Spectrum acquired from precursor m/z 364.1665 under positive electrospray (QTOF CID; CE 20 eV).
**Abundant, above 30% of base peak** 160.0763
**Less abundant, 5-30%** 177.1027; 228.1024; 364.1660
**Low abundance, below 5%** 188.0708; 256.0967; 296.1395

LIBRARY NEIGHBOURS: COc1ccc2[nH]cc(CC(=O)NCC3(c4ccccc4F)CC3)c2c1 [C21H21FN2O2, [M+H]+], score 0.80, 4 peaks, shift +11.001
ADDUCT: [M+H]+
NEUTRAL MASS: 363.1583
FORMULA: C21H21N3O3
FRAGMENTS: 296.1395 C17H18N3O2+; 177.1027 C10H13N2O+; 160.0763 C10H10NO+
SMILES: COc1ccc2[nH]cc(CC(=O)Nc3cccc(NC(=O)C4CC4)c3)c2c1
